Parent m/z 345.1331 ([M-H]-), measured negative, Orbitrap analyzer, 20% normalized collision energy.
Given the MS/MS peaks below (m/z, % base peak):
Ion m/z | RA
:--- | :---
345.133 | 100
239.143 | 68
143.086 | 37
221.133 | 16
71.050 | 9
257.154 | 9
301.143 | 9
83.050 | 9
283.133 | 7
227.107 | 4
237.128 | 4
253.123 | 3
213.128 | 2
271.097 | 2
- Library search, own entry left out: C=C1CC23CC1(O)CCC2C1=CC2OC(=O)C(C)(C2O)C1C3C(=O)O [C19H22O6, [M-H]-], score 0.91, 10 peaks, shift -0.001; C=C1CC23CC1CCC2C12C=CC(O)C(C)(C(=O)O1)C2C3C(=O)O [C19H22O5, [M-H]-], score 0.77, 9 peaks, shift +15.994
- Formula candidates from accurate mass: C16H14N10 (+0.2 ppm), C18H17F3N4 (-0.4 ppm), C10H21F3N6O2S (+1.4 ppm), C14H29Cl2FN2S (-2.5 ppm), C19H22O6 (-3.6 ppm); 35 CHNOPSFCl formulas within 5 ppm
- Best-fit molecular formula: C19H22O6
- Annotate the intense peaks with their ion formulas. 301.143 C18H21O4-; 283.133 C18H19O3-; 257.154 C17H21O2-; 239.143 C17H19O-; 221.133 C17H17-; 143.086 C11H11-; 83.050 C5H7O-; 71.050 C4H7O-
- What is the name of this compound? Gibberellins
- Annotated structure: C=C1CC23CC1(O)CCC2C12C=CC(O)C(C)(C(=O)O1)C2C3C(=O)O
- Organisms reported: Prunus persica, Prunus davidiana, Prunus cerasus and 22 more
